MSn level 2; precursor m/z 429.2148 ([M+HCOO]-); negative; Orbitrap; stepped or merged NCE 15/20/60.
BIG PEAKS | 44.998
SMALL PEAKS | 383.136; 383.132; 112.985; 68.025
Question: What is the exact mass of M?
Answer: 384.2161
Question: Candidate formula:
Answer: C21H28N4O3
Question: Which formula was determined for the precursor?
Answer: C22H29N4O5-
Question: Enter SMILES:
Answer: CCOc1ccccc1C(=O)N1CCCC1C(=O)NC(C)c1cn(C)nc1C
